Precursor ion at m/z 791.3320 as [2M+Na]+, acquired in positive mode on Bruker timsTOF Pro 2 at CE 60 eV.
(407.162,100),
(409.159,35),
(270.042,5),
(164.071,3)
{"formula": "C21H25ClN4O", "precursor_ion": "C42H50Cl2N8NaO2+"}
